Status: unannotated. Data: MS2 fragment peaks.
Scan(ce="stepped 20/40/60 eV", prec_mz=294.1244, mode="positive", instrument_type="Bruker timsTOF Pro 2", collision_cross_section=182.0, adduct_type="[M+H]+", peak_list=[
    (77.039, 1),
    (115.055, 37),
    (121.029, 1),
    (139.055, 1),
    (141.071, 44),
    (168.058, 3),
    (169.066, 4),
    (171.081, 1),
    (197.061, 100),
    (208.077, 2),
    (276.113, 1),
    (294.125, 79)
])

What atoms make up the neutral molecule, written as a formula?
C17H15N3O2
Give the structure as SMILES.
c1cccc(Oc2ccc(C(=O)Nc3cnn(C)c3)cc2)c1
